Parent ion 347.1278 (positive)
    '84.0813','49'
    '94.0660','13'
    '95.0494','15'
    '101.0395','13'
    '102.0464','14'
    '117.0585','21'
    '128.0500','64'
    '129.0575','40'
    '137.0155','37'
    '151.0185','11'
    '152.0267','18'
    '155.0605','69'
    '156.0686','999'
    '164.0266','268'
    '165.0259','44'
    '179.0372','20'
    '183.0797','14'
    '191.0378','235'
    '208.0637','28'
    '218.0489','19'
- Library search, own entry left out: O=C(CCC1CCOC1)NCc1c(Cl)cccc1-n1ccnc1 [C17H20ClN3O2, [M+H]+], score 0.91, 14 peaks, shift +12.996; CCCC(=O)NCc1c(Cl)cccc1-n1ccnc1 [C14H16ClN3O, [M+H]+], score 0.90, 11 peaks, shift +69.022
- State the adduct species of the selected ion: [M+H]+
- Empirical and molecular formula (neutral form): C17H19ClN4O2
- Annotate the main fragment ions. 191.0378 C10H8ClN2+, 164.0266 C9H7ClN+, 156.0686 C10H8N2+
- Neutral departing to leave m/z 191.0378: C7H12N2O2
- Determine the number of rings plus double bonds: 10
- Compound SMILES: O=C1CCCCC(C(=O)NCc2c(Cl)cccc2-n2ccnc2)N1
- Instrument: Bruker timsTOF Pro 2
- CE: 60 eV
- Collision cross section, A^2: 174.1
